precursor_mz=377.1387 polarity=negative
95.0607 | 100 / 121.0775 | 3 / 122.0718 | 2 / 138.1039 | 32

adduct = [M+HCOO]-
formula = C17H21ClN4O
groups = urea, benzene ring, pyrazole, aryl chloride
smiles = Cc1cc(CC(C)NC(=O)NC2CCc3c(Cl)cccc32)n[nH]1
instrument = Bruker timsTOF Pro 2
collision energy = 60 eV
ccs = 191.4
